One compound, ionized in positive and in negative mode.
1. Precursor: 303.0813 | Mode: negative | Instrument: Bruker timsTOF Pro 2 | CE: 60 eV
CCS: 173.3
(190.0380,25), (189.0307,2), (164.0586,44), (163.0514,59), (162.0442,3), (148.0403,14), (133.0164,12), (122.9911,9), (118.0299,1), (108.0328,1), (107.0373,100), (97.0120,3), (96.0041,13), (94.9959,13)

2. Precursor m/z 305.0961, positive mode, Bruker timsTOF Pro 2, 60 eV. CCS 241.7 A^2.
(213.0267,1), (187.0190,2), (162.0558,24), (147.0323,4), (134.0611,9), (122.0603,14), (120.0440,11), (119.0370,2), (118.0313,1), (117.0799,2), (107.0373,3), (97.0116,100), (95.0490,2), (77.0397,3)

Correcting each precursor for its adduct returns 304.0886 from 303.0813 as [M-H]-; 304.0888 from 305.0961 as [M+H]+.
Formula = C15H16N2O3S
Fragments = from the [M+H]+ precursor, 162.0558 C9H8NO2+, 134.0611 C8H8NO+, 122.0603 C7H8NO+, 120.0440 C7H6NO+, 97.0116 C5H5S+
Smiles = CNC(=O)c1cc(OC)ccc1NC(=O)Cc1cccs1
Name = 5-methoxy-N-methyl-2-[2-(thiophen-2-yl)acetamido]benzamide
